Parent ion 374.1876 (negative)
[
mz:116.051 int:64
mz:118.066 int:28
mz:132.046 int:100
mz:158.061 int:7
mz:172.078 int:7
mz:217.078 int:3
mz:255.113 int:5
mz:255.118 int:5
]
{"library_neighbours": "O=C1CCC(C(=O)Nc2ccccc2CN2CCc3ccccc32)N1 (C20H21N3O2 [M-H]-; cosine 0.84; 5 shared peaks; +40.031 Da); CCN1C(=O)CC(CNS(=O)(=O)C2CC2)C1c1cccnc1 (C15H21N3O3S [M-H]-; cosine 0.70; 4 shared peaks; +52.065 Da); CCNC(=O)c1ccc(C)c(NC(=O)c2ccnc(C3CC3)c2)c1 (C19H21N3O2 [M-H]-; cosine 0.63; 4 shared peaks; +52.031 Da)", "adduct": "[M-H]-", "neutral_mass": "375.1947", "candidate_formulas": "C23H25N3O2 (+0.5 ppm), C14H31ClFN3O5 (+3.3 ppm), C22H30ClNO2 (-4.3 ppm), C17H27F2N3O4 (-5.6 ppm), C21H24F3N3 (+7.0 ppm); 59 CHNOPSFCl formulas within 10 ppm", "formula": "C23H25N3O2", "precursor_ion": "C23H24N3O2-", "rdbe": "13", "name": "1-cyclopropyl-N-{2-[(2,3-dihydro-1H-indol-1-yl)methyl]phenyl}-5-oxopyrrolidine-3-carboxamide", "smiles": "O=C(Nc1ccccc1CN1CCc2ccccc21)C1CC(=O)N(C2CC2)C1", "instrument": "Bruker timsTOF Pro 2", "collision_energy": "60 eV", "ccs": "196.3"}
